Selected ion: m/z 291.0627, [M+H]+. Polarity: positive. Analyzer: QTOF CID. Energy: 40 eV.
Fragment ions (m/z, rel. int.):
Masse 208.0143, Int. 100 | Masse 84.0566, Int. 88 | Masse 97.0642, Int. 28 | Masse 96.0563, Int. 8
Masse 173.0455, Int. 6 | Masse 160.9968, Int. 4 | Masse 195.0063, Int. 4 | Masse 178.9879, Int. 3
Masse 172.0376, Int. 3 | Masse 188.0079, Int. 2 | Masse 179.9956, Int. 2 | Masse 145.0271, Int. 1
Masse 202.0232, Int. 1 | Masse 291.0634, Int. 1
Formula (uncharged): C11H10ClF3N4. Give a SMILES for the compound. Cn1nncc1CNc1ccc(Cl)c(C(F)(F)F)c1. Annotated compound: 4-chloro-N-[(1-methyl-1H-1,2,3-triazol-5-yl)methyl]-3-(trifluoromethyl)aniline.
